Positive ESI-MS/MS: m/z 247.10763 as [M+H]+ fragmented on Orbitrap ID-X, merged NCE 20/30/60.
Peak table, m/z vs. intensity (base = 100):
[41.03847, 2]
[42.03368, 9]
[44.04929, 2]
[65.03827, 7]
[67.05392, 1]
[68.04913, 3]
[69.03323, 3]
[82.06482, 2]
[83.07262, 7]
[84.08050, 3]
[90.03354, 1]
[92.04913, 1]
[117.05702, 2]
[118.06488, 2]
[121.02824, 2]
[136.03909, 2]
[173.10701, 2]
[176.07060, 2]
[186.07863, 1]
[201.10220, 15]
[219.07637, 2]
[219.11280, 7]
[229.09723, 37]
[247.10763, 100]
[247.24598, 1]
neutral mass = 246.1004
precursor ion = C13H15N2O3+
formula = C13H14N2O3
rdbe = 8
groups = carboxylic acid; methoxy; benzene ring; pyrazole
smiles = COc1ccc(C(=O)O)cc1-n1nc(C)cc1C
